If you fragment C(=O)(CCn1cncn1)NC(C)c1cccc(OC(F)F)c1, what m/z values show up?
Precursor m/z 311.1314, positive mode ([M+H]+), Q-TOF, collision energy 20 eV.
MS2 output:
<peaks>
72.0445; 10
141.0773; 2
144.0811; 2
171.0624; 7
172.0875; 3
174.0919; 2
242.0992; 13
243.1199; 11
291.1257; 100
311.1321; 50
</peaks>
